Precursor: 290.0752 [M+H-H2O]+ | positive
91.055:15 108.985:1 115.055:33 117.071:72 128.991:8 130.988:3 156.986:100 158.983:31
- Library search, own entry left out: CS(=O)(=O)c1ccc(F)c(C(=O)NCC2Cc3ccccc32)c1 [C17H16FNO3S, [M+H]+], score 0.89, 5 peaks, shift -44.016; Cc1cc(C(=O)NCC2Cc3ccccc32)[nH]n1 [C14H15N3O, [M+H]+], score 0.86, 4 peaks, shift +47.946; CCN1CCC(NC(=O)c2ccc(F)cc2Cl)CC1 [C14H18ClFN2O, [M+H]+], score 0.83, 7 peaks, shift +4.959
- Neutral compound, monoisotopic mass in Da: 307.0775
- So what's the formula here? C16H15ClFNO2
- Fragment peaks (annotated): 156.986 C7H3ClFO+, 128.991 C6H3ClF+
- Double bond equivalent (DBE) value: 9
- Output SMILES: O=C(NCC(O)Cc1ccccc1)c1c(F)cccc1Cl
- Which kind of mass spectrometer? Bruker timsTOF Pro 2
- Collision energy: 40 eV
- Collision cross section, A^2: 157.6
